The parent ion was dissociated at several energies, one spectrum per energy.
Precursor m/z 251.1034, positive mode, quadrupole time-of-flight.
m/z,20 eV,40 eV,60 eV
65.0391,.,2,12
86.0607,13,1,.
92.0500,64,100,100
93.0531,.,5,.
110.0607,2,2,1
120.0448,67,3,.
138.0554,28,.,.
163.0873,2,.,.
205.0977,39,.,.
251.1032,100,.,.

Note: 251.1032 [C12H15N2O4+] is the top peak at low CE, replaced by 92.0500 [C6H6N+] once the energy is high.
ADDUCT	[M+H]+
FRAGMENTS	205.0977 C11H13N2O2+, 120.0448 C7H6NO+, 92.0500 C6H6N+, 86.0607 C4H8NO+, 65.0391 C5H5+
FORMULA	C12H14N2O4
NAME	4-(3-methylpyridine-2-carbonyl)morpholine-2-carboxylic acid
SMILES	c1ccc(C)c(C(=O)N2CCOC(C(=O)O)C2)n1
